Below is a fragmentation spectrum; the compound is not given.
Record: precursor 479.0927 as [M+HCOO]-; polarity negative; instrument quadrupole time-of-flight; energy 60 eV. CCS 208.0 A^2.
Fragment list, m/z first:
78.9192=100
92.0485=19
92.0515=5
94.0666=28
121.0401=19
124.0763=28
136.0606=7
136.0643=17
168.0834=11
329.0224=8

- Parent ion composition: C20H24BrN4O5-
- Which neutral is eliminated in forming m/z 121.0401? C14H19BrN2O4
- Based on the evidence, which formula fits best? C19H23BrN4O3
- SMILES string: CC1(Cn2cc(C(=O)NC3(c4cccc(Br)c4)CCOCC3)nn2)COC1
- Identify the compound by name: N-[4-(3-bromophenyl)oxan-4-yl]-1-[(3-methyloxetan-3-yl)methyl]-1H-1,2,3-triazole-4-carboxamide
